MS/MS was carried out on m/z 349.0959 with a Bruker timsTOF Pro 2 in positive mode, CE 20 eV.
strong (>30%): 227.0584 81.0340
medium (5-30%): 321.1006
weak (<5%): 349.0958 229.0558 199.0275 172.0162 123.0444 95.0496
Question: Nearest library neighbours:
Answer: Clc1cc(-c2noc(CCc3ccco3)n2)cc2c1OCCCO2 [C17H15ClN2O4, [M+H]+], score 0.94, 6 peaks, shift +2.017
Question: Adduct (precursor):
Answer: [M+H]+
Question: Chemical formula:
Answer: C17H17ClN2O4
Question: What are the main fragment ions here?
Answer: 321.1006 C16H18ClN2O3+; 227.0584 C10H12ClN2O2+; 81.0340 C5H5O+
Question: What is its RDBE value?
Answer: 10
Question: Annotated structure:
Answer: CCOc1c(Cl)cc(-c2noc(CCc3ccco3)n2)cc1OC
Question: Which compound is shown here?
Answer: 3-(3-chloro-4-ethoxy-5-methoxyphenyl)-5-[2-(furan-2-yl)ethyl]-1,2,4-oxadiazole
